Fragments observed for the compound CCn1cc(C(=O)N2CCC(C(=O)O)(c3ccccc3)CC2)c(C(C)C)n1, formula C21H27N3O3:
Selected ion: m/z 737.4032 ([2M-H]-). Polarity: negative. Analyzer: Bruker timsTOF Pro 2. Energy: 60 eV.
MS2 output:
# MZ, I, label
131.085, 2, C10H11-
137.108, 7, C8H13N2-
180.114, 17, C9H14N3O-
186.091, 11, C12H12NO-
206.129, 6, C11H16N3O-
239.120, 2, 
255.151, 17, 
267.149, 2, C17H19N2O-
296.177, 39, C18H22N3O-
324.209, 100, C20H26N3O-
CCS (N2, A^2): 281.2
